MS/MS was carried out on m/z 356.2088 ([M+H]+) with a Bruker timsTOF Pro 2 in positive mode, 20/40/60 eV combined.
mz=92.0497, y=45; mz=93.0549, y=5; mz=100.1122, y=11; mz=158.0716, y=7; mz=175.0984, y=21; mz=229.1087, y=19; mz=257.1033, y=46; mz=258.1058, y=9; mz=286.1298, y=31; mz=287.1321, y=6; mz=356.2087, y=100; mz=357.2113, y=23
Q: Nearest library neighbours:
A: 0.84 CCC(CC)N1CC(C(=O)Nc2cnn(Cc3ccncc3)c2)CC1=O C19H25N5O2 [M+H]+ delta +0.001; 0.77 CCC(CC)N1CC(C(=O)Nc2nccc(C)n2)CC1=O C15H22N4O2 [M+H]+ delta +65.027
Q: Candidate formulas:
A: C14H28F3N5S (-0.6 ppm), C11H27ClFN9O (+1.2 ppm), C19H25N5O2 (+2.0 ppm), C16H29ClF3N3 (+3.7 ppm), C12H30N5O5P (+8.6 ppm); 33 CHNOPSFCl formulas within 10 ppm
Q: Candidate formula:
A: C19H25N5O2
Q: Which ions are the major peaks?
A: 286.1298 C14H16N5O2+, 257.1033 C13H13N4O2+, 229.1087 C12H13N4O+, 175.0984 C9H11N4+, 92.0497 C6H6N+
Q: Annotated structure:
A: CCC(CC)N1CC(C(=O)Nc2cnn(Cc3ccccn3)c2)CC1=O
